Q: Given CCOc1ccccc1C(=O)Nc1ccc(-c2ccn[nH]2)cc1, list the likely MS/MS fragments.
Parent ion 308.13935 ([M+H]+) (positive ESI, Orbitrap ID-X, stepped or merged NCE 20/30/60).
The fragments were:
**S (>30%)** 149.05924 [C9H9O2+],121.06436 [C8H9O+],121.02817 [C7H5O2+],308.13933 [C18H18N3O2+]
**M (5-30%)** 93.06954 [C7H9+],131.04884 [C9H7O+],103.05392 [C8H7+],91.05391 [C7H7+],160.08678 [C9H10N3+]
**W (<5%)** 65.03830 [C5H5+],55.01761,95.04880 [C6H7O+],93.03319 [C6H5O+],77.03826 [C6H5+],123.04359 [C7H7O2+]
